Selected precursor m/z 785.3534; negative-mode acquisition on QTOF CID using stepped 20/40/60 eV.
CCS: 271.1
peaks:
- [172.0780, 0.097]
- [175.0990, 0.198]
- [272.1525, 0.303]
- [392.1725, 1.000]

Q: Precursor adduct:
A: [2M-H]-
Q: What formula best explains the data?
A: C21H23N5O3
Q: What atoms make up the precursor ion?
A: C42H45N10O6-
Q: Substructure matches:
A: amide, phenol, benzene ring, pyridine, pyrrolidine
Q: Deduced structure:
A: CC(C)c1nnc2ccc(NC(=O)C3CCCN3C(=O)c3ccccc3O)cn12
